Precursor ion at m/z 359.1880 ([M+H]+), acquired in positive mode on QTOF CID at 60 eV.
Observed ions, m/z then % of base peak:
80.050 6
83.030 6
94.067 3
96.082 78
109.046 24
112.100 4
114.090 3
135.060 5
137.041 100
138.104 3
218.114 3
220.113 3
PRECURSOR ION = C19H24FN4O2+
DIAGNOSTIC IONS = 109.046 = fluorobenzyl
FORMULA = C19H23FN4O2
RDBE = 10
GROUPS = amide; tertiary amine; benzene ring; piperidine; aryl fluoride
NAME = N-{1-[(5-cyclopropyl-1,2,4-oxadiazol-3-yl)methyl]piperidin-3-yl}-2-fluoro-5-methylbenzamide
SMILES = Cc1ccc(F)c(C(=O)NC2CCCN(Cc3noc(C4CC4)n3)C2)c1
